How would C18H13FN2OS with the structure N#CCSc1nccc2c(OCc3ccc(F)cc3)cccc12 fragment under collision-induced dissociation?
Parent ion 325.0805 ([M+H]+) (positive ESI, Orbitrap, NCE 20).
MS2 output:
109.0447: 4% (C7H6F+), 216.0352: 41% (C11H8N2OS+), 285.0621: 6% (C16H12FNOS+), 325.0804: 100% (C18H14FN2OS+)
